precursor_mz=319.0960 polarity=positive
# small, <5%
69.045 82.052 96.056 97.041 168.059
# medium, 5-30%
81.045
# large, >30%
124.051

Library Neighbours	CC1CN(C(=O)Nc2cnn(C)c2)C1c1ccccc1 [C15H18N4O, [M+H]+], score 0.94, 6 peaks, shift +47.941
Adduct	[M+H]+
Neutral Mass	318.0884
Formula	C15H15ClN4O2
Precursor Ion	C15H16ClN4O2+
Rdbe	10
Smiles	n1cc(NC(=O)C(=O)N2CCc3ccc(Cl)cc3C2)cn1C
Instrument	Bruker timsTOF Pro 2
Collision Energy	40 eV
Ccs	186.0
